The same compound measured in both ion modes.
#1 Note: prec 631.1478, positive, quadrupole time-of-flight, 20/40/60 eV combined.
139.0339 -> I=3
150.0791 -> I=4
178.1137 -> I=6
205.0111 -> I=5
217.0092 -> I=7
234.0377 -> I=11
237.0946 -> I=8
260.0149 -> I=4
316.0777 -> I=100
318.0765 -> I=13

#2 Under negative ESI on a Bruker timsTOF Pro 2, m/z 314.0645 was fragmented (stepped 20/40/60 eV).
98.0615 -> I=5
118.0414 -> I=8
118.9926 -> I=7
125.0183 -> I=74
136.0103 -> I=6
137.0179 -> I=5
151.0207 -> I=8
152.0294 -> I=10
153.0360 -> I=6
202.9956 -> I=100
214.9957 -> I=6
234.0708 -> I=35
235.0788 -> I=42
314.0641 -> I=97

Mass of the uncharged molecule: 315.0703 from 631.1478 as [2M+H]+, 315.0718 from 314.0645 as [M-H]-.
{"formula": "C12H17N3O3S2", "fragments": "from the [M-H]- precursor, 235.0788 C11H13N3OS-, 234.0708 C11H12N3OS-, 202.9956 C6H7N2O2S2-, 152.0294 C6H6N3S-, 125.0183 C5H5N2S-", "smiles": "C1CC1CC(=O)N1CCc2nc(NS(C)(=O)=O)sc2C1"}
